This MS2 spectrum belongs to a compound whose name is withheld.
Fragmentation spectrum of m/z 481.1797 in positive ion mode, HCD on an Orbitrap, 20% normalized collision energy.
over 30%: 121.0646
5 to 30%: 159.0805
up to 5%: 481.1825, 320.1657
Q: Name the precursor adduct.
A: [M+H]+
Q: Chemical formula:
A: C26H28N2O5S
Q: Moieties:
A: amide; sulfone; methoxy; benzene ring
Q: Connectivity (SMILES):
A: COc1cccc(CN(C(=O)c2cc(-c3ccc4c(c3)CCCC4)on2)C2CCS(=O)(=O)C2)c1
